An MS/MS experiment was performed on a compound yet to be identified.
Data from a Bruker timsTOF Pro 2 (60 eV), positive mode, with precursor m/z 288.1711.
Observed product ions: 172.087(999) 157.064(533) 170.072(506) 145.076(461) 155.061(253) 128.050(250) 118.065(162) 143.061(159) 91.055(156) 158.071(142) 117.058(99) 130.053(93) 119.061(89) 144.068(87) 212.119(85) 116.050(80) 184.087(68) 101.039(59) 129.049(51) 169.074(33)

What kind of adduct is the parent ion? [M+H]+. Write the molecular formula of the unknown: C16H21N3O2. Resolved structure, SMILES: Cc1cccc2ncnc(N3CCC(OCCO)CC3)c12.
